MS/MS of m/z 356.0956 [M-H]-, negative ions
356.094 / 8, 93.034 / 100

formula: C19H19NO4S
fragments: 93.034 C6H5O-
groups: methoxy, sulfonamide, benzene ring
smiles: COc1ccc(S(=O)(=O)NCCOc2ccccc2)c2ccccc12
instrument: Bruker timsTOF Pro 2
collision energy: stepped 20/40/60 eV
ccs: 186.2
